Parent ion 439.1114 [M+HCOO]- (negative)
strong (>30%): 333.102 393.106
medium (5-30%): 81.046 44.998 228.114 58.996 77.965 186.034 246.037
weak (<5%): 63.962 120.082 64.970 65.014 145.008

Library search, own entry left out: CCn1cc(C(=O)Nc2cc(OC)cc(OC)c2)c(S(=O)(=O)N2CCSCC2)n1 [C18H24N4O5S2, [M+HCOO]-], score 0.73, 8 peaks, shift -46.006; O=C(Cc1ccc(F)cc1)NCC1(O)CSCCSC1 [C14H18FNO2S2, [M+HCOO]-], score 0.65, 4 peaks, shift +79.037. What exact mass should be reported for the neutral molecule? 394.1133. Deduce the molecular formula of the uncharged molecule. C17H22N4O3S2. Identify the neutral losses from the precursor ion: CH2O2 (formic acid from the adduct) to 393.106. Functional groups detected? amide, sulfonamide, thioether, benzene ring, pyrazole. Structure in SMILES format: Cc1cc(C)cc(NC(=O)c2cn(C)nc2S(=O)(=O)N2CCSCC2)c1. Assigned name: N-(3,5-DIMETHYLPHENYL)-1-METHYL-3-(THIOMORPHOLINE-4-SULFONYL)-1H-PYRAZOLE-4-CARBOXAMIDE. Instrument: Orbitrap ID-X, MSn scans merged into one pseudo-MS2. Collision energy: merged NCE 15/20/40/60.
